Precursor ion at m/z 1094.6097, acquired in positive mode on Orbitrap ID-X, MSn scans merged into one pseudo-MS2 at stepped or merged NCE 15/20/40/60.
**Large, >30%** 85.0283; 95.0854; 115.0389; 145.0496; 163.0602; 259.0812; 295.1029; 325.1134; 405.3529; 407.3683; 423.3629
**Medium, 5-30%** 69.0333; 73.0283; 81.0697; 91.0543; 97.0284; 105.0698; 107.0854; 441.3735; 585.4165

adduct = [M+NH4]+
formula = C53H88O22
smiles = CC1(C)CCC2(COC3OC(CO)C(O)C(O)C3O)C(O)CC3(C)C(=CCC4C5(C)CCC(OC6OC(COC7OC(COC8OCC(O)C(O)C8O)C(O)C(O)C7O)C(O)C(O)C6O)C(C)(C)C5CCC43C)C2C1
